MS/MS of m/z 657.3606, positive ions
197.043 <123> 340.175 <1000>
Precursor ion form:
[2M+Na]+
What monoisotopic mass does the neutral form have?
317.1852
What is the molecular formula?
C16H23N5O2
Precursor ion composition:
C32H46N10NaO4+
Deduced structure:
CC(C)CC1COCCN1C(=O)NCc1nnc2ccccn12
Which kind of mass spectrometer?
Bruker timsTOF Pro 2
Which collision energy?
stepped 20/40/60 eV
Collision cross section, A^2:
255.9
